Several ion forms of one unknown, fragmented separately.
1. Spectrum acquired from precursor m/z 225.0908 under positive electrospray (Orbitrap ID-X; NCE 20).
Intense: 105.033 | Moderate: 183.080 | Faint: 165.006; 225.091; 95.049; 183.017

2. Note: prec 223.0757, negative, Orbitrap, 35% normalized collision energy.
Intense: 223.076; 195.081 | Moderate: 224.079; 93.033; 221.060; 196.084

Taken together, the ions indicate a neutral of 224.0835 from 225.0908 as [M+H]+, 224.0830 from 223.0757 as [M-H]-.
{"formula": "C15H12O2", "fragments": "from the [M-H]- precursor, 195.081 C14H11O-", "name": "2-Hydroxychalcone", "smiles": "O=C(C=Cc1ccccc1O)c1ccccc1"}
